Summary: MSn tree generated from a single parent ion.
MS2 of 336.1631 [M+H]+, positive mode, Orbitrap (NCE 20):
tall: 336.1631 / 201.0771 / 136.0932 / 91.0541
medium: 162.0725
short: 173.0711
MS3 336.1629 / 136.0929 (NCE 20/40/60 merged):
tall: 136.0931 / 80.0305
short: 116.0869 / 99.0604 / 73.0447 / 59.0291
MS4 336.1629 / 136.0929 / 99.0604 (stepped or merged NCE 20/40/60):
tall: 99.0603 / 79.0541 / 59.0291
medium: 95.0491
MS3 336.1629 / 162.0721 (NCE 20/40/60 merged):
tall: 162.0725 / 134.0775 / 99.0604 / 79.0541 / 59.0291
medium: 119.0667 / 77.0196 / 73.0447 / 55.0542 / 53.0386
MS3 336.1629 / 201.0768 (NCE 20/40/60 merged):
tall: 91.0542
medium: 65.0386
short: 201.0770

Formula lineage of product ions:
C16H20F2N5O+, minus C10H8N4O gives C6H12F2N+, minus FH4N gives C6H8F+
C16H20F2N5O+, minus C9H10N4 gives C7H10F2NO+
C16H20F2N5O+, minus C6H11F2N gives C10H9N4O+
formula: C16H19F2N5O
name: N-(1-benzyl-1H-1,2,3-triazol-4-yl)-2-(difluoromethyl)piperidine-1-carboxamide
smiles: O=C(Nc1cn(Cc2ccccc2)nn1)N1CCCCC1C(F)F
